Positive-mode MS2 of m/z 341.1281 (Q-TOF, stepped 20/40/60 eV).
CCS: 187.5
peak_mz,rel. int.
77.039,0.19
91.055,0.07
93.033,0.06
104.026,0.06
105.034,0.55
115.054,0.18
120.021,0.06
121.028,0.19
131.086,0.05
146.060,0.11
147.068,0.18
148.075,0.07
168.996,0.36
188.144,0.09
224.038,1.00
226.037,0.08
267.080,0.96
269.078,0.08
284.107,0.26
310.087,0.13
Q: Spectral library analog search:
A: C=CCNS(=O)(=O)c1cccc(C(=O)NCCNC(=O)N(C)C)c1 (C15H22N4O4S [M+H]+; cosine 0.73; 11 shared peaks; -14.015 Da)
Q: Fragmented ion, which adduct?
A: [M+H]+
Q: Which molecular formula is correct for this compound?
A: C14H20N4O4S
Q: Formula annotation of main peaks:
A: 267.080 C12H15N2O3S+, 224.038 C10H10NO3S+, 105.034 C7H5O+
Q: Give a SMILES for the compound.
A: C=CCNS(=O)(=O)c1cccc(C(=O)NCCNC(=O)NC)c1
Q: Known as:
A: N-{2-[(methylcarbamoyl)amino]ethyl}-3-[(prop-2-en-1-yl)sulfamoyl]benzamide
